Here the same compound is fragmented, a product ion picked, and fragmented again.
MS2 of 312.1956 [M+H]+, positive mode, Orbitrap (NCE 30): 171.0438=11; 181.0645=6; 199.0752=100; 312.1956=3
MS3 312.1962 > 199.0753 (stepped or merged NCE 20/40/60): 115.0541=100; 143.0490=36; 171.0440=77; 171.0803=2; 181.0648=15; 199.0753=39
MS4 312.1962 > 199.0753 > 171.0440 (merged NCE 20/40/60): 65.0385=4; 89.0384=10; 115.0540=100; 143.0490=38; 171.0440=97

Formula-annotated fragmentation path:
C20H26NO2+ -(C7H15N)-> C13H11O2+ -(C2H4)-> C11H7O2+
1. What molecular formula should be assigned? C20H25NO2
2. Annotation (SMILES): CCOc1ccc2ccccc2c1C(=O)NC1CCCCCC1
3. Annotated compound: N-cycloheptyl-2-ethoxy-1-naphthamide
